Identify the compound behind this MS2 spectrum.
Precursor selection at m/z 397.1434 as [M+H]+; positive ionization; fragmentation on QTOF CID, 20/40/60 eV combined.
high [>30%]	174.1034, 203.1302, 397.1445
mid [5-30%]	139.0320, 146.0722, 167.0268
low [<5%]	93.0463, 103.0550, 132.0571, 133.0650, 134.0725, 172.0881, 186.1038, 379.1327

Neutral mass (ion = [M+H]+): 397.1434 - 1.0073 = 396.1361 Da.
Entry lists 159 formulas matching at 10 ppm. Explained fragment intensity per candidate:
C16H18F2N6O4 +0.9 ppm, 100%
C18H24N2O6S +1.6 ppm, 100%
C19H20N6O2S -1.8 ppm, 100%
C13H19F3N6O5 -2.0 ppm, 100%
C21H21ClN4O2 +2.1 ppm, 100%
Fragment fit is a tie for C21H21ClN4O2 and C16H18F2N6O4. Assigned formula C21H21ClN4O2 (+2.1 ppm, RDBE 13).
MS2 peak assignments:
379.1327 C21H20ClN4O+, loss of water (H2O)
174.1034 C10H12N3+, loss of C11H10ClNO2
167.0268 C9H8ClO+, loss of C12H14N4O
146.0722 C8H8N3+, loss of C13H14ClNO2
139.0320 C8H8Cl+, loss of C13H14N4O2
Pieces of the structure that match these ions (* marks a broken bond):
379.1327 *CCc1cc(Cl)cc(CC(=O)N2CCCC(c3nnc4ccccn34)C2)c1*
167.0268 *Cc1cc(Cl)cc2c1OCC2
Record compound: 2-(5-chloro-2,3-dihydro-1-benzofuran-7-yl)-1-(3-{[1,2,4]triazolo[4,3-a]pyridin-3-yl}piperidin-1-yl)ethan-1-one [C21H21ClN4O2] O=C(Cc1cc(Cl)cc2c1OCC2)N1CCCC(c2nnc3ccccn23)C1
